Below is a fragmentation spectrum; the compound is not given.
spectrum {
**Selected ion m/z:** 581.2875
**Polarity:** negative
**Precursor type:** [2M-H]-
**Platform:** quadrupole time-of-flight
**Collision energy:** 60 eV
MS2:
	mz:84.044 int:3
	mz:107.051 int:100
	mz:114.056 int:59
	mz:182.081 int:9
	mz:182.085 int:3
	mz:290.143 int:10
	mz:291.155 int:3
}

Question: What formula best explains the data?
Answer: C16H21NO4
Question: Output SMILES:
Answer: Cc1cccc(OCCCC(=O)N2CCC(C(=O)O)C2)c1
